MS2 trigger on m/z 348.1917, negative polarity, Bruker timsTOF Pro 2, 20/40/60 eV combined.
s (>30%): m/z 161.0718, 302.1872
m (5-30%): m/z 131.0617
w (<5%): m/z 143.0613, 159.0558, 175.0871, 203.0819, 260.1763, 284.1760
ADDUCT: [M+HCOO]-
FORMULA: C17H25N3O2
GROUPS: amide; aniline nitrogen; benzene ring; piperidine
SMILES: C1CN(C(=O)CNc2cc(C)ccc2NC(C)=O)CCC1C
